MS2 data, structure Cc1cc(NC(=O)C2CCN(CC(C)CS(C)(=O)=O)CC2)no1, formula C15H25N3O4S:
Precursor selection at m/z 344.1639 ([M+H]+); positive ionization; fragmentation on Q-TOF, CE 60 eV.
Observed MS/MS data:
81.0014	100	CH5O2S+
96.0821	74	C6H10N+
138.1288	46	C9H16N+
99.0563	28	C4H7N2O+
135.0489	23	C5H11O2S+
124.0769	19	C7H10NO+
82.0665	19	C5H8N+
94.0662	14	C6H8N+
